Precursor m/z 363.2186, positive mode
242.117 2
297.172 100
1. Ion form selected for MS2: [M+H]+
2. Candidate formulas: C22H26N4O (+1.8 ppm), C11H29ClF2N8O (-2.1 ppm), C14H30N6O3S (+3.6 ppm), C17H26F4N4 (+5.4 ppm), C11H26N10O4 (-7.0 ppm); 37 CHNOPSFCl formulas within 10 ppm
3. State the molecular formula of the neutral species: C22H26N4O
4. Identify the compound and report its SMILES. Cc1ccc(-c2nnc3n2CCCCC3)cc1NC(=O)C1CC2C=CC1C2
5. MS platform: Bruker timsTOF Pro 2
6. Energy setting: 40 eV
7. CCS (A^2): 195.0
